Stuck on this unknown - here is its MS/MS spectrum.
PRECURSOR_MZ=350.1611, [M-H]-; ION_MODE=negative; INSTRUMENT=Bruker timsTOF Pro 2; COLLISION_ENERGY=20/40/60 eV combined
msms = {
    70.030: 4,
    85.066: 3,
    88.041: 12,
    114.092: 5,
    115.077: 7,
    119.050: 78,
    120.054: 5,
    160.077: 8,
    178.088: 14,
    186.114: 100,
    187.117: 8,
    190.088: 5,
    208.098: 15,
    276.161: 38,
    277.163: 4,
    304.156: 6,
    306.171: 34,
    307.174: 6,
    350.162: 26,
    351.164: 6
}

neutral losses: CO2 (carbon dioxide) to 306.171
formula: C18H25NO6
groups: carboxylic acid, amide, methoxy, benzene ring
smiles: COc1ccc(CNC(=O)C(C)OCC2CCCCO2)cc1C(=O)O
